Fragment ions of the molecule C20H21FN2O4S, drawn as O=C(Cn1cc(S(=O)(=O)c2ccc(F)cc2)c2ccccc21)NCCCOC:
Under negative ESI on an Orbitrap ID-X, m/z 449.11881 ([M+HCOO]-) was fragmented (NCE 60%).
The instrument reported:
mass/charge	Intensity	assignment
158.99110	1000
95.02956	282	C6H4F-
44.99763	89
274.03320	46
